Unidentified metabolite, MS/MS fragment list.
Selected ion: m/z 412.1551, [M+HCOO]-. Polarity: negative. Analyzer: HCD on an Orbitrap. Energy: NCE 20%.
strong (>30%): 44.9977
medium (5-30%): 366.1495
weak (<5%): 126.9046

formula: C17H25N3O4S
smiles: CC(C)CNC(=O)C1CCN(C(=O)c2ccc(S(C)(=O)=O)nc2)CC1
